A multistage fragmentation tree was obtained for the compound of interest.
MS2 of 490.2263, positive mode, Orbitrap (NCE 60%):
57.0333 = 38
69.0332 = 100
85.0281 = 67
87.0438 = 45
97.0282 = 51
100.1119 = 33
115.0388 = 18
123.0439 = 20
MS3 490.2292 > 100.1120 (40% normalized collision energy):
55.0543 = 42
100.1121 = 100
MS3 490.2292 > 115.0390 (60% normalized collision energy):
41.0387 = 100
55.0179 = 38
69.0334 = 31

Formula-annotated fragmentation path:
C22H36NO11+ -(C17H29NO8)-> C5H7O3+
What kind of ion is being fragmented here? [M+NH4]+. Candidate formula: C22H32O11. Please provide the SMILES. CC(C)=CCc1cc(OC2OC(COC3OCC(O)(CO)C3O)C(O)C(O)C2O)ccc1O.
